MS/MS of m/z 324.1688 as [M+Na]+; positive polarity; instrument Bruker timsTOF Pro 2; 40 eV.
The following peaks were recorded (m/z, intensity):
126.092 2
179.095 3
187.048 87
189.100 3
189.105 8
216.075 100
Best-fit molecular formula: C17H23N3O2. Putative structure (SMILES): Cc1nn(C)c(=O)c(C(=O)N2CC(C3CC3)C2C2CC2)c1C.
